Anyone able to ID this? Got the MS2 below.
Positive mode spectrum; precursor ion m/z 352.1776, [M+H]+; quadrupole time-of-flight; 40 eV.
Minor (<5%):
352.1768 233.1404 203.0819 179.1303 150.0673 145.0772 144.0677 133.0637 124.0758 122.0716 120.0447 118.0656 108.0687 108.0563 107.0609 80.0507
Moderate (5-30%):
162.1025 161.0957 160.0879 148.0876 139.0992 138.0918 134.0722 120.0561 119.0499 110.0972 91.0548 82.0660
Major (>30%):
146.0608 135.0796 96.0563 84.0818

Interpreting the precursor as [M+H]+ gives M = 352.1776 - 1.0073, i.e. 351.1703 Da.
Formula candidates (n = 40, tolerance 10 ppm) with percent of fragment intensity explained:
C16H22FN5O3 -1.0 ppm, 100%
C19H21N5O2 +2.3 ppm, 100%
C17H26N3O3P -2.4 ppm, 100%
C18H26ClN3O2 -2.9 ppm, 100%
C14H22ClN9 +4.7 ppm, 100%
Tie-break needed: C19H21N5O2 = C14H22ClN9 on fragment coverage. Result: C19H21N5O2 (+2.3 ppm, RDBE 12).
Assign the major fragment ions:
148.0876 C8H10N3+, loss of C11H12N2O2
146.0608 C9H8NO+, loss of C10H14N4O
138.0918 C8H12NO+, loss of C11H10N4O
134.0722 C7H8N3+, loss of C12H14N2O2
120.0561 C6H6N3+, loss of C13H16N2O2
119.0499 C8H7O+, loss of C11H15N5O
96.0563 C4H6N3+, loss of C15H16N2O2
84.0818 C5H10N+, loss of C14H12N4O2; tetrahydropyridinium (piperidine type)
82.0660 C5H8N+, loss of C14H14N4O2
Possible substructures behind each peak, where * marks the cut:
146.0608 *C(C)Oc1ccccc1C#N
138.0918 *C1CCN(C(=O)C(*)C)CC1
119.0499 *c1ccccc1OC(*)C
96.0563 *Nc1cccnn1
Annotated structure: 2-[(1-oxo-1-{4-[(pyridazin-3-yl)amino]piperidin-1-yl}propan-2-yl)oxy]benzonitrile (C19H21N5O2), CC(Oc1ccccc1C#N)C(=O)N1CCC(Nc2cccnn2)CC1
